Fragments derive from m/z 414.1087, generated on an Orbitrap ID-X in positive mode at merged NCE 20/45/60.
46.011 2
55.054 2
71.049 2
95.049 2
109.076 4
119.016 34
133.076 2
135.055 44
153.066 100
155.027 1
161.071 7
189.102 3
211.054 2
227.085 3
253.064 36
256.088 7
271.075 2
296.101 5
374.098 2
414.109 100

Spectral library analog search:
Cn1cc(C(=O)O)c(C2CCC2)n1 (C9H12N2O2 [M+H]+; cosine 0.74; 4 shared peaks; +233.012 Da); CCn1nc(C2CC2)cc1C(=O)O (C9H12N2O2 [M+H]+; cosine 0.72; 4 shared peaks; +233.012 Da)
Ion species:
[M+H]+
Candidate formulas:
C18H18F3N3O3S (-1.6 ppm), C15H19N5O7S (+2.2 ppm), C13H27ClF2NO5PS (+2.4 ppm), C17H24N3O3PS2 (+4.2 ppm), C13H22ClF2N7S2 (-5.0 ppm); 106 CHNOPSFCl formulas within 5 ppm
Neutral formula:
C18H18F3N3O3S
2D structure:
O=C(Nc1ccccc1C(F)(F)F)c1c2c(nn1C1CCS(=O)(=O)C1)CCC2
